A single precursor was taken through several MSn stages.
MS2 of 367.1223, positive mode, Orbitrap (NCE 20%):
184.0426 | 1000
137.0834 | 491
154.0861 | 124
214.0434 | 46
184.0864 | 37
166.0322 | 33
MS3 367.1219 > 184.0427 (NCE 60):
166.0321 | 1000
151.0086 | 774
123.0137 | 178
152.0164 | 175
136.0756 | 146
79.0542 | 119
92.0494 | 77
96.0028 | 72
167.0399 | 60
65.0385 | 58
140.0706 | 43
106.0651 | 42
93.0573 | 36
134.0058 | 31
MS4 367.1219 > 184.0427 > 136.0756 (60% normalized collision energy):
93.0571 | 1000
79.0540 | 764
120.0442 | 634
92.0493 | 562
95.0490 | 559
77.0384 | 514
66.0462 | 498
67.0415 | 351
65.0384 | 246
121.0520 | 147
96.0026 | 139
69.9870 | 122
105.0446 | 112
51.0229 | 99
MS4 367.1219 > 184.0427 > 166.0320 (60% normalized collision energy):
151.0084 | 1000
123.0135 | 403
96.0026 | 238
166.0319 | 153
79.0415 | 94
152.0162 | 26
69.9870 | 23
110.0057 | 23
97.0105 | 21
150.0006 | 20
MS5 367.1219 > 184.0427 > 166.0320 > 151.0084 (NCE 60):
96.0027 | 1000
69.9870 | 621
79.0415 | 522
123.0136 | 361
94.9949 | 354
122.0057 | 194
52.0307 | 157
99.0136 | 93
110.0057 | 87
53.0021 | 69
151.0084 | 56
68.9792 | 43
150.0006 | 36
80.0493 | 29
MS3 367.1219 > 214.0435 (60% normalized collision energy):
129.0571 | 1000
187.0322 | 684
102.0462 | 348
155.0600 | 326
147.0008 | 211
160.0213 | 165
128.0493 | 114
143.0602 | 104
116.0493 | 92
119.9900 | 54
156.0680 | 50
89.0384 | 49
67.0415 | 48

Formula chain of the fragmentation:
C19H19N4O2S+ -(C11H9N3)-> C8H10NO2S+ -(OS)-> C8H10NO+
C19H19N4O2S+ -(C11H9N3)-> C8H10NO2S+ -(H2O)-> C8H8NOS+ -(CH3)-> C7H5NOS+
C19H19N4O2S+ -(C8H11NO2)-> C11H8N3S+
1. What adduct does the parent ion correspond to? [M+H]+
2. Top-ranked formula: C19H18N4O2S
3. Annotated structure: COc1ccnc(C[S+]([O-])c2nc3ccc(-n4cccc4)cc3[nH]2)c1C
